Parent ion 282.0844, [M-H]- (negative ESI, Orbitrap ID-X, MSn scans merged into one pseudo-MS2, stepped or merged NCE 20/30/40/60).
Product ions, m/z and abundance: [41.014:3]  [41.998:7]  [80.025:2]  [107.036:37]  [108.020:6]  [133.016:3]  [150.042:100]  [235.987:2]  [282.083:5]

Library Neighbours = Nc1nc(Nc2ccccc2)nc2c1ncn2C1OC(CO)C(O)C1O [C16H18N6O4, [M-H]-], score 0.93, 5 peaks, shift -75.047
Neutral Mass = 283.0917
Formula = C10H13N5O5
Fragments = 150.042 C5H4N5O-, 107.036 C4H3N4-, 41.998 CNO-
Class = Nucleosides, nucleotides, and analogues / Purine nucleosides
Np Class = Carbohydrates > Nucleosides
Smiles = Nc1[nH]c(=O)nc2c1ncn2C1OC(CO)C(O)C1O
Name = isoguanosine
Reported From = Croton tiglium
